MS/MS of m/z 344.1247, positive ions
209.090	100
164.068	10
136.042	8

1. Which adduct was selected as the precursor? [M+H]+
2. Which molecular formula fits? C12H20F3N3O3S
3. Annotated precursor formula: C12H21F3N3O3S+
4. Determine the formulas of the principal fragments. 209.090 C8H12F3N2O+; 164.068 C7H9F3N+; 136.042 C4H10NO2S+
5. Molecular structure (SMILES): O=C(NCC1CCN(CC(F)(F)F)C1)N1CCS(=O)(=O)CC1
6. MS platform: Orbitrap ID-X
7. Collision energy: 30% (normalized)
